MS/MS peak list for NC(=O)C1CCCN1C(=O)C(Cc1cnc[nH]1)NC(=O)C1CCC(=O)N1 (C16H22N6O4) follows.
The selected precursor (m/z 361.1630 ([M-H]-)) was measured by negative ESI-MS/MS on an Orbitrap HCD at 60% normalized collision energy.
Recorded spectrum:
intense: [124.0400 [C6H6NO2-],167.0457 [C7H7N2O3-],108.0563 [C5H6N3-],41.9981 [CNO-],67.0297 [C3H3N2-],132.0563 [C7H6N3-]]
moderate: [58.0293 [C2H4NO-],82.0293 [C4H4NO-],113.0717 [C5H9N2O-],127.0508 [C5H7N2O2-],152.0826 [C7H10N3O-],135.0560 [C7H7N2O-],123.0559 [C6H7N2O-],109.0402 [C5H5N2O-],93.0453 [C5H5N2-],201.0778 [C10H9N4O-],96.0450 [C5H6NO-],118.0408 [C6H4N3-]]
